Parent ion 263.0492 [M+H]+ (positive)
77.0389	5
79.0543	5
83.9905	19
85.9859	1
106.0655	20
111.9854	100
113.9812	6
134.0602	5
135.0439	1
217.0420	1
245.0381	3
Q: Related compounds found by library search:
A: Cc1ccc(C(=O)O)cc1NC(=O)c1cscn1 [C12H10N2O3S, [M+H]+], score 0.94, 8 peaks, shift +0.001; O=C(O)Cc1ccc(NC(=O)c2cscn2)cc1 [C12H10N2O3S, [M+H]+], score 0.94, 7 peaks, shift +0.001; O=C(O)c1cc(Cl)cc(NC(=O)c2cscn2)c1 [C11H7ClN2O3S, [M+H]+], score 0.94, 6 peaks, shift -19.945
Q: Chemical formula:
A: C12H10N2O3S
Q: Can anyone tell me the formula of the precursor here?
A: C12H11N2O3S+
Q: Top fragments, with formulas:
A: 245.0381 C12H9N2O2S+; 134.0602 C8H8NO+; 111.9854 C4H2NOS+; 106.0655 C7H8N+; 83.9905 C3H2NS+; 79.0543 C6H7+; 77.0389 C6H5+
Q: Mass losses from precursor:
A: H2O (water) to 245.0381
Q: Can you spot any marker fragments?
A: 77.0389 = phenyl
Q: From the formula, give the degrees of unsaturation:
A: 9
Q: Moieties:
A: carboxylic acid, amide, benzene ring, thiazole
Q: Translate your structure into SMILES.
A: Cc1ccc(NC(=O)c2cscn2)cc1C(=O)O
Q: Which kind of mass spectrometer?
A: Bruker timsTOF Pro 2
Q: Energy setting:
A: 40 eV
Q: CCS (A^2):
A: 158.0
